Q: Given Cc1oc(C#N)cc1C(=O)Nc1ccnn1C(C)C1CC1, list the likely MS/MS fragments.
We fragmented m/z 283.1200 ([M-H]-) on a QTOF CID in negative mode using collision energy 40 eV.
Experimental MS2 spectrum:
79.0191 : 100%
82.0416 : 8%
106.0300 : 100%
160.0517 : 16%
186.0307 : 8%
188.0457 : 7%
228.1144 : 18%
256.1098 : 10%
CCS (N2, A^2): 168.4
